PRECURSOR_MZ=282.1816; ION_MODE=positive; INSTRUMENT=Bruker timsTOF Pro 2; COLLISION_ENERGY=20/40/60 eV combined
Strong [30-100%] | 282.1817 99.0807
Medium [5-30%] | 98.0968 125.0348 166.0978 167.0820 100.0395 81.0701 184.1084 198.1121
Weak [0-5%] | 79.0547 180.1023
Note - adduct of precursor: [M+H]+. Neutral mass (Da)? 281.1739. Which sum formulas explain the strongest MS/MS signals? 125.0348 C5H5N2O2+, 99.0807 C6H11O+, 98.0968 C6H12N+. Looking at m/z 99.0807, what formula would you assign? C6H11O+. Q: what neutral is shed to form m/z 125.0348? C9H19NO. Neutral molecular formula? C14H23N3O3. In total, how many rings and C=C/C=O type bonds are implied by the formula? 5. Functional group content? amide. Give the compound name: N-(2,3-dimethyloxolan-3-yl)-3-[3-(propan-2-yl)-1,2,4-oxadiazol-5-yl]propanamide. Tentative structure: CC(C)c1noc(CCC(=O)NC2(C)CCOC2C)n1.
